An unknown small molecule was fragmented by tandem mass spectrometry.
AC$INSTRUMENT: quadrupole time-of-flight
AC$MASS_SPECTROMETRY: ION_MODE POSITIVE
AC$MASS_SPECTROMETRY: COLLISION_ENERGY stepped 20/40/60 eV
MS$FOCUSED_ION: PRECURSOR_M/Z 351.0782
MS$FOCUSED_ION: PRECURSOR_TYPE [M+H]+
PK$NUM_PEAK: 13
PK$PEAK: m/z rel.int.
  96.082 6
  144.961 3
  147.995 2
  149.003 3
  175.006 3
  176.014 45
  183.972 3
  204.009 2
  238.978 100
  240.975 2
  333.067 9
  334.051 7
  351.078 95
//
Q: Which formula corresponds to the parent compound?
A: C16H16Cl2N4O
Q: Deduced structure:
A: O=C(c1ccn(-c2ccc(Cl)cc2Cl)n1)N1CC2CCC(C1)N2
